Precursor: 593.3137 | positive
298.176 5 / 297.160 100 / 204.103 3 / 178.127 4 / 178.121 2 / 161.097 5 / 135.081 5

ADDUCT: [2M+H]+
NEUTRAL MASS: 296.1525
FORMULA: C18H20N2O2
SMILES: COc1ccc2c(c1)CCCN(C(=O)Nc1ccccc1)C2
INSTRUMENT: Bruker timsTOF Pro 2
COLLISION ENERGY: stepped 20/40/60 eV
CCS: 237.9
